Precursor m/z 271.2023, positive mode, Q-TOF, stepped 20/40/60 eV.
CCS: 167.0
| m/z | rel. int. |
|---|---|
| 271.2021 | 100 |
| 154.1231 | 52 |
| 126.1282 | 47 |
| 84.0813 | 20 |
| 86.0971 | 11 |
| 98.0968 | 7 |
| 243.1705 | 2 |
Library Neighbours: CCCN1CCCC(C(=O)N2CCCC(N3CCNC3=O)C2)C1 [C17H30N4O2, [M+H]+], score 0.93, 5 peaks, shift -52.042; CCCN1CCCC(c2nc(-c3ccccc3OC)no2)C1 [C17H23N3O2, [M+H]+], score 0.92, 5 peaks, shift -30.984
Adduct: [M+H]+
Candidate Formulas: C14H26N2O3 (+2.5 ppm), C12H23FN6 (-6.7 ppm), C14H26F4 (-7.6 ppm), C7H23FN8O2 (+8.2 ppm)
Formula: C14H26N2O3
Smiles: CCCN1CCCC(C(=O)N(C)CC(=O)OCC)C1
